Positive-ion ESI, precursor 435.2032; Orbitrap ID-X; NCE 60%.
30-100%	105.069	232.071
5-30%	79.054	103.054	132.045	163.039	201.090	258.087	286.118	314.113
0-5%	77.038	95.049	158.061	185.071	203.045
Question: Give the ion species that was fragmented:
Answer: [M+H]+
Question: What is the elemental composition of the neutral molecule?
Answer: C24H26N4O4
Question: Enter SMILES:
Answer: COC(=O)c1ccc2c(=O)n(CCc3ccccc3)c(N3CCC(C(N)=O)CC3)nc2c1
Question: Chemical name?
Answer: METHYL 2-(4-CARBAMOYLPIPERIDIN-1-YL)-4-OXO-3-(2-PHENYLETHYL)-3,4-DIHYDROQUINAZOLINE-7-CARBOXYLATE
